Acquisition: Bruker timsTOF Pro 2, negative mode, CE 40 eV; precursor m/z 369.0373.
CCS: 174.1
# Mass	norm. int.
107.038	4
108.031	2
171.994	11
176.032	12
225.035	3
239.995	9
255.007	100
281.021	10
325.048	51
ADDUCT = [M-H]-
FORMULA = C12H13F3N2O6S
PRECURSOR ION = C12H12F3N2O6S-
FRAGMENTS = 325.048 C11H12F3N2O4S-, 281.021 C9H8F3N2O3S-, 255.007 C9H7N2O5S-, 107.038 C6H5NO-
RDBE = 6
SMILES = O=C(O)C1CN(S(=O)(=O)c2ccc(OCC(F)(F)F)nc2)CCO1
